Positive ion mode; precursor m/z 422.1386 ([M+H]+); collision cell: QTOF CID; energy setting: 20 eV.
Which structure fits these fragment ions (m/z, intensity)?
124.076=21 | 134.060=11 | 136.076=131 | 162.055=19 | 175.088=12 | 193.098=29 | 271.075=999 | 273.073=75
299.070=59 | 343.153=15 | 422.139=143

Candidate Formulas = C19H23N3O6S (+1.3 ppm), C16H21F2N3O8 (+3.9 ppm), C11H22ClF2N7O6 (+6.0 ppm); 177 CHNOPSFCl formulas within 10 ppm
Formula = C19H23N3O6S
Precursor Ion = C19H24N3O6S+
Fragments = 299.070 C12H15N2O5S+, 136.076 C8H10NO+
Smiles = COc1cccc(NC(=O)CN(CC(=O)Nc2cccc(OC)c2)S(C)(=O)=O)c1
